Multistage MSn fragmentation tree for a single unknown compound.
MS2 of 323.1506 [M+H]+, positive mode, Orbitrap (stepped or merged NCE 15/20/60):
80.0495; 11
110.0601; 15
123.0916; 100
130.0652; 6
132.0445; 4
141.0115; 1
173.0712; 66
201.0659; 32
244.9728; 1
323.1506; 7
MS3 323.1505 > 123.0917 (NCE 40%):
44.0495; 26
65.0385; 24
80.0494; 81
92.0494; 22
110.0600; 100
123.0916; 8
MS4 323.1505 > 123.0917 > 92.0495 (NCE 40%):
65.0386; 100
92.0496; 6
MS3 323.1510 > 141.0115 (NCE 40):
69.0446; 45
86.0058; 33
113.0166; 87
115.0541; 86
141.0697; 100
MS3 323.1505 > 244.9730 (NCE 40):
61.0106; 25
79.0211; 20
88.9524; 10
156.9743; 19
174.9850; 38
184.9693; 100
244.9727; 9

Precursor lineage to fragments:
C18H19N4O2+ -(C11H8N2O2)-> C7H11N2+ -(CH5N)-> C6H6N+
What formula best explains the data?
C18H18N4O2
What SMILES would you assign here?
CN(Cc1ccccn1)C(=O)CCc1nc2ccccc2c(=O)[nH]1
